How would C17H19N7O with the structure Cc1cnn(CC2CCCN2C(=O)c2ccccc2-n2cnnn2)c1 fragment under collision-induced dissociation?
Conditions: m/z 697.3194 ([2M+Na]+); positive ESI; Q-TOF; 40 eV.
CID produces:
360.1553	643	C17H19N7NaO+
332.1480	999
188.1167	365	C9H15N3Na+
167.0222	372	C8H4N2NaO+
Ion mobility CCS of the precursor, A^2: 249.1
